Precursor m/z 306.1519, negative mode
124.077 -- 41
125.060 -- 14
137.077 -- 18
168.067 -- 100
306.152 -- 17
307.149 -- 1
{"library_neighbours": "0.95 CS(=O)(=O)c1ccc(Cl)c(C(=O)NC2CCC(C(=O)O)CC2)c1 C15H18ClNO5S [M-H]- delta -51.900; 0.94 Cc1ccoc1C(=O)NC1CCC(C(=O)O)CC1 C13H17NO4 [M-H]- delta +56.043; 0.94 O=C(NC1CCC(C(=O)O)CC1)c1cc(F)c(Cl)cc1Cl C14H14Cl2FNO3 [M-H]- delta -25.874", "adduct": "[M-H]-", "neutral_mass": "307.1584", "formula": "C17H22FNO3", "rdbe": "7", "smiles": "CC(C)(C(=O)NC1CCC(C(=O)O)CC1)c1cccc(F)c1", "instrument": "Bruker timsTOF Pro 2", "collision_energy": "40 eV", "ccs": "173.1"}
